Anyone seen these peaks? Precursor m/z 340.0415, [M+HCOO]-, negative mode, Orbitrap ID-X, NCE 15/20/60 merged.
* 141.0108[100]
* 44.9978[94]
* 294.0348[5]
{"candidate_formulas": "C14H14ClNO2S (-0.3 ppm), C9H17ClF3NS2 (-3.4 ppm), C15H6F5N (+4.3 ppm); 32 CHNOPSFCl formulas within 5 ppm", "formula": "C14H14ClNO2S", "fragments": "294.0348 C14H13ClNO2S-, 141.0108 C7H6ClO-", "class": "Thiophene carboxylic acids and derivatives", "smiles": "N(CCOc1ccc(Cl)cc1C)C(=O)c1cccs1"}
